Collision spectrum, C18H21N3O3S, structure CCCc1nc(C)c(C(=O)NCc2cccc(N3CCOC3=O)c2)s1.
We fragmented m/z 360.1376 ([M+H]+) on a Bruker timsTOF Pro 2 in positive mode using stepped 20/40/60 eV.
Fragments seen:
91.055=4 (C7H7+)
105.070=11
113.030=15 (C5H7NS+)
117.058=20 (C8H7N+)
130.066=3 (C9H8N+)
131.073=4 (C9H9N+)
132.081=5 (C9H10N+)
140.054=14 (C7H10NS+)
142.069=29 (C7H12NS+)
168.049=45 (C8H10NOS+)
176.071=69 (C10H10NO2+)
317.133=3 (C17H21N2O2S+)
360.138=100 (C18H22N3O3S+)
